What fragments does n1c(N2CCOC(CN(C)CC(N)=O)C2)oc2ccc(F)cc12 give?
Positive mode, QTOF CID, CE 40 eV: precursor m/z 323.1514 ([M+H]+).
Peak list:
179.062 [999]; 235.088 [318]; 233.073 [221]; 127.087 [182]; 152.051 [106]; 278.129 [85]; 84.080 [74]; 191.062 [65]; 70.065 [41]; 101.072 [39]; 165.046 [30]; 153.048 [26]
